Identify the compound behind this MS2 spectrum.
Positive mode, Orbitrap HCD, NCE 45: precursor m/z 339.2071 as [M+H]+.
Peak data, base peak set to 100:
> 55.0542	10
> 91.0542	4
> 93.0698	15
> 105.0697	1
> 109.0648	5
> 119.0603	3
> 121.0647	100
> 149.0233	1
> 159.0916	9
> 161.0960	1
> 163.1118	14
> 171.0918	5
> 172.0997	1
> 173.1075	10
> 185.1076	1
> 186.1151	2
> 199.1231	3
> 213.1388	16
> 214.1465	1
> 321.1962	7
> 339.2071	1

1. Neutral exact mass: 338.1994
2. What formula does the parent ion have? C21H27N2O2+
3. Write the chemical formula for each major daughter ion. 213.1388 C14H17N2+; 173.1075 C11H13N2+; 163.1118 C11H15O+; 121.0647 C8H9O+; 93.0698 C7H9+
4. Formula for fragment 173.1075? C11H13N2+
5. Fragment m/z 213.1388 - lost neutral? C7H10O2
6. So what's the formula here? C21H26N2O2
7. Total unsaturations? 10
8. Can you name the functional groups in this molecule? alcohol; benzene ring; imidazole
9. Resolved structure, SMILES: CCC(O)c1nc2ccccc2n1CCCCOc1ccc(C)cc1
